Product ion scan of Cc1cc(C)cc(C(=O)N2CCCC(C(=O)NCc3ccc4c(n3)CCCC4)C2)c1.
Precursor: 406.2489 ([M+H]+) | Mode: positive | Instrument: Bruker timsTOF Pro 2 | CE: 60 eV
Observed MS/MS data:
above 30% of base peak	105.0705 [C8H9+] 133.0652 [C9H9O+]
5-30%	77.0394 [C6H5+] 79.0550 [C6H7+] 103.0548 [C8H7+] 146.0970 [C10H12N+]
below 5%	131.0735 [C9H9N+] 144.0813 [C10H10N+]
Collision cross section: 197.7
